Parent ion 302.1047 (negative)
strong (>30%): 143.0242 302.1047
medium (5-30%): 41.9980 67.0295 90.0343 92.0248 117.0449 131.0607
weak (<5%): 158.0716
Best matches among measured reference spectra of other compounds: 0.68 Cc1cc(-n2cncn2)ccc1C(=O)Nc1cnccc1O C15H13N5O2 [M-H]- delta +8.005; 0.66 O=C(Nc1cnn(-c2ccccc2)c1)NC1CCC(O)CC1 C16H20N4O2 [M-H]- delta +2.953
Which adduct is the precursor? [M-H]-
Provide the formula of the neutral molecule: C17H13N5O
Which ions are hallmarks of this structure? 41.9980 = cyanate
Library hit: N-(3-CYANOPHENYL)-7-CYCLOPROPYLPYRAZOLO[1,5-A]PYRIMIDINE-5-CARBOXAMIDE
Structure, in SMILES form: N#Cc1cccc(NC(=O)c2cc(C3CC3)n3nccc3n2)c1
Instrument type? Orbitrap ID-X
CE: stepped or merged NCE 20/45/60
